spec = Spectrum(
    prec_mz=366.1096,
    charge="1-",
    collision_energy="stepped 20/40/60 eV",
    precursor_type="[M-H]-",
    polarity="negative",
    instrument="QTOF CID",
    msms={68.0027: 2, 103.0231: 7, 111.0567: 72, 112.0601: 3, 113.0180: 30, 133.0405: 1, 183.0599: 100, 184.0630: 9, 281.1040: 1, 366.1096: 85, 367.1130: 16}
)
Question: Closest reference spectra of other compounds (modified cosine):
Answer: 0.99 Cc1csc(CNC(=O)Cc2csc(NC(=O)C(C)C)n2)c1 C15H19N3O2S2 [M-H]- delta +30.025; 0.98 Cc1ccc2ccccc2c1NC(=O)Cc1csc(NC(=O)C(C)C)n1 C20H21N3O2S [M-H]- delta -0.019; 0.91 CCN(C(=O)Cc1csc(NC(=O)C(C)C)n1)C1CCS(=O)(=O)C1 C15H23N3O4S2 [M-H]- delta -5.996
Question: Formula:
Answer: C17H19F2N3O2S
Question: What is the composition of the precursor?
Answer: C17H18F2N3O2S-
Question: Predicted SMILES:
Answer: CC(C)C(=O)Nc1nc(CC(=O)NC(C)c2ccc(F)cc2F)cs1
